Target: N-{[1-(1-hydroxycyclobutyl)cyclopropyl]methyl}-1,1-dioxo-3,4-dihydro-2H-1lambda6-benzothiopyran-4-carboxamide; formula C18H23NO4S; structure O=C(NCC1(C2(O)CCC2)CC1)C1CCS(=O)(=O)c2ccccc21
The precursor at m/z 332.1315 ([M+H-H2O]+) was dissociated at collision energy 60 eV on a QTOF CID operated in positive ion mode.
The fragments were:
large (over 30%): [91.0548 [C7H7+] 115.0548 [C9H7+] 116.0625 [C9H8+] 134.0189 [C8H6S+]]
medium (5 to 30%): [77.0391 [C6H5+] 79.0546 [C6H7+] 105.0705 [C8H9+] 135.0268 [C8H7S+] 151.0220 [C8H7OS+]]
small (up to 5%): [94.0653 [C6H8N+] 103.0547 [C8H7+] 107.0863 [C8H11+] 109.0112 [C6H5S+] 163.0222 [C9H7OS+] 181.0328 [C9H9O2S+]]
CCS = 173.3
